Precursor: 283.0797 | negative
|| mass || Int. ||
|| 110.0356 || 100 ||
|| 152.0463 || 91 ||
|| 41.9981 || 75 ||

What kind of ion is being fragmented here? [M-H]-
How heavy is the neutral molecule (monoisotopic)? 284.0869
Formula: C9H12N6O5
Formula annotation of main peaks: 152.0463 C6H6N3O2-, 110.0356 C4H4N3O-, 41.9981 CNO-
Are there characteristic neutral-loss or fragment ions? 41.9981 = cyanate
Which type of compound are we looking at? Organic oxygen compounds > Organooxygen compounds > Carbohydrates and carbohydrate conjugates
Please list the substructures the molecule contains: alcohol, pyrimidine
Connectivity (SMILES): [N-]=[N+]=NC1(CO)OC(n2ccc(N)nc2=O)C(O)C1O
Compound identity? 4'-Azidocytidine
Which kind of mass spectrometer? Orbitrap ID-X
Energy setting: merged NCE 15/20/60
